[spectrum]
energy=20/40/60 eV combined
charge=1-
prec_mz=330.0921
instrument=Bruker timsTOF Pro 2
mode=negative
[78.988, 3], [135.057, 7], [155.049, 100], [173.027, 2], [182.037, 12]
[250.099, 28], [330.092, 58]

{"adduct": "[M-H]-", "formula": "C16H17N3O3S", "groups": "benzene ring, indole", "smiles": "CS(=O)(=O)C1(c2nc(-c3cccc4[nH]ccc34)no2)CCCC1"}
